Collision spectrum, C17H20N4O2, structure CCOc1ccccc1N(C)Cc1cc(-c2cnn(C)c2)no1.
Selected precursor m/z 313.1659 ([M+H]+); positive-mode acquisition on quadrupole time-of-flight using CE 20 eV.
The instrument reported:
Product m/z, intensity
122.061, 8
151.100, 100
164.108, 11
313.166, 8
